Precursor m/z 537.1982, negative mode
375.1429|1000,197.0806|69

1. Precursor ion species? [M-H]-
2. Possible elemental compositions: C22H36ClF5N2O3S (-0.1 ppm), C26H34O12 (+0.8 ppm), C23H40ClN2O6PS (+4.0 ppm); 227 CHNOPSFCl formulas within 5 ppm
3. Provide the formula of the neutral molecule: C26H34O12
4. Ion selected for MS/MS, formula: C26H33O12-
5. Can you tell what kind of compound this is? Lignan glycosides
6. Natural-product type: Shikimates and Phenylpropanoids / Lignans / Arylnaphthalene and aryltetralin lignans
7. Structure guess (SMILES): COc1cc2c(cc1O)C(c1ccc(OC3OC(CO)C(O)C(O)C3O)c(OC)c1)C(CO)C(O)(CO)C2
8. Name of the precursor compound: (+)-Cycloolivil glucoside
9. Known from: Stereospermum cylindricum
10. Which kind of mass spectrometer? Orbitrap ID-X
11. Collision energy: NCE 30
